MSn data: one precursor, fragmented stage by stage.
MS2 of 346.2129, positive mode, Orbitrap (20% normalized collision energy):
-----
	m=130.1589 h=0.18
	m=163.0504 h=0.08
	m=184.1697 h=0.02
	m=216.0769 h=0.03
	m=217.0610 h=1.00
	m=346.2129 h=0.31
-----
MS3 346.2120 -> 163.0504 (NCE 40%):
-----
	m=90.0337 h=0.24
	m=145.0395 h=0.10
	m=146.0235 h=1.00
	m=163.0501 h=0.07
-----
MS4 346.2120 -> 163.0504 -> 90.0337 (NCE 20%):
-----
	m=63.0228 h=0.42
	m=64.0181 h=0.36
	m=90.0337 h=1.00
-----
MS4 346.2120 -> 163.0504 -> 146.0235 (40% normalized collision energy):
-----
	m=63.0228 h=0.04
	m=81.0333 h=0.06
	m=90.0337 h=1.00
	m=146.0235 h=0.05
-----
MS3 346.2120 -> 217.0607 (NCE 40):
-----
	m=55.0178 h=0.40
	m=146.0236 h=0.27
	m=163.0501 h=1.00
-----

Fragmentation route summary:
C19H28N3O3+ -(C11H21NO)-> C8H7N2O2+ -(H3N)-> C8H4NO2+
C19H28N3O3+ -(C8H19N)-> C11H9N2O3+
Question: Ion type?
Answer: [M+H]+
Question: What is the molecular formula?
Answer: C19H27N3O3
Question: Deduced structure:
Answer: C(C)C(CCCC)CNC(=O)CCn1c(=O)[nH]c2ccccc2c1=O
